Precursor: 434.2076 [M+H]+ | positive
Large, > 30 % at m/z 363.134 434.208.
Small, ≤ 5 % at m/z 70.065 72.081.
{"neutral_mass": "433.2002", "formula": "C25H27N3O4", "fragments": "363.134 C21H19N2O4+; 72.081 C4H10N+", "smiles": "CCC1(O)C(=O)OCc2c1cc1n(c2=O)Cc2c-1nc1ccccc1c2CCNC(C)C", "name": "Belotecan", "instrument": "Orbitrap ID-X", "collision_energy": "NCE 20"}
